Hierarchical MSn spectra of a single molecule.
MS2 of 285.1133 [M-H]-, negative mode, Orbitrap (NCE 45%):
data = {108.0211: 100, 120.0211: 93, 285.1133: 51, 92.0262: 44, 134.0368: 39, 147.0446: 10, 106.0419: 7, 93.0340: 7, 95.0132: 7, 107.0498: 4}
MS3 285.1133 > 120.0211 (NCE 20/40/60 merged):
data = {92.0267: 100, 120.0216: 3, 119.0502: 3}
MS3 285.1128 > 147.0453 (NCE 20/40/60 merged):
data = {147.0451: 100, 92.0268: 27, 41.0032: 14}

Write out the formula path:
C17H17O4- -(C10H13O2)-> C7H4O2-
C17H17O4- -(C8H10O2)-> C9H7O2-
{"formula": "C17H18O4", "class": "Phenylpropanoids and polyketides / Linear 1,3-diarylpropanoids", "name": "Cochinchinenin A", "smiles": "COc1cccc(OC)c1CCC(=O)c1ccc(O)cc1"}
